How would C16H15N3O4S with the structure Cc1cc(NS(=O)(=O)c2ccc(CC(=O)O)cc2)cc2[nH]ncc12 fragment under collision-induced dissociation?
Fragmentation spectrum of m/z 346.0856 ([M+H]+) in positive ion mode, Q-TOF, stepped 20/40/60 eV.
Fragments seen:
92.0500:0.04; 93.0572:0.05; 105.0450:0.03; 107.0607:0.04; 118.0654:0.03; 119.0606:0.35 <C7H7N2+>; 120.0680:0.28; 146.0717:0.34 <C8H8N3+>; 147.0795:0.91; 236.1186:0.20; 328.0761:0.04 <C16H14N3O3S+>; 346.0861:1.00 <C16H16N3O4S+>
